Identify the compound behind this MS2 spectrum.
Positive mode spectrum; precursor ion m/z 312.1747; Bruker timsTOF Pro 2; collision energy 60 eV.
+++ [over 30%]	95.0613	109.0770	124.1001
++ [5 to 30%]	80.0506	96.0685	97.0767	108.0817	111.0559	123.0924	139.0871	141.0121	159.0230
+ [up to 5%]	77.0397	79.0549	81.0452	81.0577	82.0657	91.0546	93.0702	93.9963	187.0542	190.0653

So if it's [M+H]+, the molecule itself is 312.1747 - 1.0073 = 311.1674 Da.
10 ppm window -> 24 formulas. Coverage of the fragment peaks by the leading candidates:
C13H19F2N7 +1.4 ppm, 95%
C15H25N3O2S +2.2 ppm, 97%
C10H20F3N7O -2.3 ppm, 97%
Same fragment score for C15H25N3O2S and C10H20F3N7O; reported formula C15H25N3O2S (error +2.2 ppm, RDBE 5).
Assigned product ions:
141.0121 C5H5N2OS+, loss of C10H21NO
124.1001 C7H12N2+, loss of C8H14NO2S
109.0770 C6H9N2+, loss of C9H17NO2S
108.0817 C7H10N+, loss of C8H16N2O2S
97.0767 C5H9N2+, loss of C10H17NO2S
96.0685 C5H8N2+, loss of C10H18NO2S
95.0613 C5H7N2+, loss of C10H19NO2S
Q: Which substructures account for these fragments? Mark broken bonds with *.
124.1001 *c1c(C)nn(CC)c1C
108.0817 *N(*)C(C1CC1)C1CC1
97.0767 *c1c(C)nn(*)c1C
96.0685 *c1c(C)nn(*)c1C
Hence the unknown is CCn1nc(C)c(S(=O)(=O)N(C)C(C2CC2)C2CC2)c1C, corresponding to C15H25N3O2S.
Similar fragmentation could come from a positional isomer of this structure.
